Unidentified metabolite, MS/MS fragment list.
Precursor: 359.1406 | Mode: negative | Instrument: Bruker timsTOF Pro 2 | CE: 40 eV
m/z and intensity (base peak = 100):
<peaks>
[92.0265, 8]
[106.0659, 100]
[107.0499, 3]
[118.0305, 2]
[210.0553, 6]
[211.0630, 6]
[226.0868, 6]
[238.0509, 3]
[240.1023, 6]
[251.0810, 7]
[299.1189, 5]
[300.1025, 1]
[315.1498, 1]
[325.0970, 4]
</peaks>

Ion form [M-H]-; neutral M computed as 359.1406 + 1.0073 = 360.1479.
There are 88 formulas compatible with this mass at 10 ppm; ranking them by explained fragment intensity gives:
C19H21FN2O4 -1.8 ppm, 98%
C22H20N2O3 +1.3 ppm, 96%
C12H18F2N8O3 +2.5 ppm, 96%
C16H21N6O2P +4.2 ppm, 96%
Tied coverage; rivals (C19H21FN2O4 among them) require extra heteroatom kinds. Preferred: C22H20N2O3, +1.3 ppm, RDBE 14.
Formulas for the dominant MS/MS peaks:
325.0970 C21H13N2O2-, loss of CH6O
299.1189 C20H15N2O-, loss of C2H4O2
251.0810 C15H11N2O2-, loss of C7H8O
226.0868 C14H12NO2-, loss of C8H7NO
211.0630 C13H9NO2-, loss of C9H10NO
210.0553 C13H8NO2-, loss of C9H11NO
106.0659 C7H8N-, loss of C15H11NO3
92.0265 C6H4O-, loss of C16H15N2O2
Explained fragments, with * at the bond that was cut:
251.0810 *C(=O)Nc1ccccc1C(=O)Nc1cccc(C)c1
226.0868 *c1ccccc1NC(=O)c1cccc(OC)c1
211.0630 *Oc1cccc(C(=O)Nc2ccccc2*)c1
210.0553 *Oc1cccc(C(=O)Nc2ccccc2*)c1
Identification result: 3-methoxy-N-{2-[(3-methylphenyl)carbamoyl]phenyl}benzamide (C22H20N2O3) with SMILES COc1cccc(C(=O)Nc2ccccc2C(=O)Nc2cccc(C)c2)c1.
